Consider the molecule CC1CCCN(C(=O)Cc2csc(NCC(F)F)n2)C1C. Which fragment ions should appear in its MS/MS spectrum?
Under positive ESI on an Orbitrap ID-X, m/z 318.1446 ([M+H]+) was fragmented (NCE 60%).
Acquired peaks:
High (above 30% of base peak) at m/z 177.029 [C6H7F2N2S+],114.127 [C7H16N+],84.080 [C5H10N+],55.054 [C4H7+].
Mid (5-30%) at m/z 157.023 [C6H6FN2S+],150.018,133.057,114.037,98.096 [C6H12N+],97.101 [C7H13+],95.085 [C7H11+],86.006 [C3H4NS+],70.995,69.070 [C5H9+].
Low (below 5%) at m/z 140.107 [C8H14NO+],140.053,127.032 [C5H7N2S+],112.112 [C7H14N+],92.030,44.979.
